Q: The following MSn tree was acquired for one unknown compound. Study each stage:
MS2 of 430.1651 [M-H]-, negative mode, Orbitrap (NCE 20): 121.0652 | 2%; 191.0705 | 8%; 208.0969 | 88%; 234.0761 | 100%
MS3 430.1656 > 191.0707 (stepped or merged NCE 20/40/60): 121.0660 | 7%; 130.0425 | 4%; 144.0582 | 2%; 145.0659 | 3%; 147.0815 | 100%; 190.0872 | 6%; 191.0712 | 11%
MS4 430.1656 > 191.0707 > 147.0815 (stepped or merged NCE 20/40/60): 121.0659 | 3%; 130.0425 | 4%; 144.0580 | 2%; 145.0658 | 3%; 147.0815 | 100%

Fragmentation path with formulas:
C26H24NO5- -(C15H13NO2)-> C11H11O3- -(CO2)-> C10H11O-
Formula: C26H25NO5
Which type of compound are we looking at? Carboxylic acids and derivatives
Title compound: Fmoc-D-2,6-Dimethyltyrosine
Elucidated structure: Cc1cc(O)cc(C)c1CC(NC(=O)OCC1c2ccccc2-c2ccccc21)C(=O)O
